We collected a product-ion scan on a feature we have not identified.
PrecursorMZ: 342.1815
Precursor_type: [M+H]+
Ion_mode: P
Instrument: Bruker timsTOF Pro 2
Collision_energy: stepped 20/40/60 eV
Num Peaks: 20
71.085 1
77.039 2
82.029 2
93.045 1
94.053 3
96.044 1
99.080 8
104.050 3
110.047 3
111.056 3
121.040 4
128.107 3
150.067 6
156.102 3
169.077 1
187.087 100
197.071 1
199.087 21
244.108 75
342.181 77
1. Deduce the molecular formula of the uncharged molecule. C19H23N3O3
2. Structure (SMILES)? CC(C)(C)CC(=O)NCC(=O)Nc1cnccc1Oc1ccccc1
